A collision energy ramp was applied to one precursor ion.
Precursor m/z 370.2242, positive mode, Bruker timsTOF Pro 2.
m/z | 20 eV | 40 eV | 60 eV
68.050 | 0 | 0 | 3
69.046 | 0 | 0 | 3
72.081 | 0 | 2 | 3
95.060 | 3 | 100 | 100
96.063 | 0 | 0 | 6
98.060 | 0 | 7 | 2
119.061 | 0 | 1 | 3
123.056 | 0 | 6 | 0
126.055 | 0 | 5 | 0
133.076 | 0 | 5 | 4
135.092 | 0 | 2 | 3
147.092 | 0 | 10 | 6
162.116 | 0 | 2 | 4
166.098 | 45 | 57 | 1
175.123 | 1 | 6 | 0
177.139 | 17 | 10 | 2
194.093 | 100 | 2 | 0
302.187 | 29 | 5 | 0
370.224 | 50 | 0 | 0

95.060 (C5H7N2+) becomes the base peak at high energy, while 194.093 (C9H12N3O2+) holds that role at low energy.
Fragmented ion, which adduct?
[M+H]+
Identify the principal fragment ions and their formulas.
302.187 C17H24N3O2+; 194.093 C9H12N3O2+; 177.139 C11H17N2+; 166.098 C8H12N3O+; 147.092 C9H11N2+; 95.060 C5H7N2+
Give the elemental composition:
C20H27N5O2
Annotation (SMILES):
CC1CN(C)c2ccccc2N(C(=O)CN(C)C(=O)C(C)n2cccn2)C1
